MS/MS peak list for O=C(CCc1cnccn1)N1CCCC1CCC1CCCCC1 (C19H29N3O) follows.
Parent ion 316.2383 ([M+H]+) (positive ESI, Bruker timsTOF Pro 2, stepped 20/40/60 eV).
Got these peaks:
135.056:100 107.061:53 182.191:10 316.239:10 79.029:4 80.050:3
CCS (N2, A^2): 185.7
